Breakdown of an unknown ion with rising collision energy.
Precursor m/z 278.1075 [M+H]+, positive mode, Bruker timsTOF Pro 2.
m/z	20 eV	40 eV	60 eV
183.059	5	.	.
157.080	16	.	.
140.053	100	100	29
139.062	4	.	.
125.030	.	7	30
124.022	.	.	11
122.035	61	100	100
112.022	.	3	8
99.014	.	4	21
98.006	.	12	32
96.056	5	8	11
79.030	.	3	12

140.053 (C7H10NS+) is most intense at low collision energy but is overtaken by 122.035 (C5H4N3O+) at high collision energy.
{"fragments": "157.080 C7H13N2S+, 140.053 C7H10NS+, 125.030 C6H7NS+, 124.022 C6H6NS+, 122.035 C5H4N3O+, 96.056 C4H6N3+, 79.030 C4H3N2+", "formula": "C12H15N5OS", "smiles": "c1cnc(C(C)(CC)NC(=O)Nc2cccnn2)s1"}
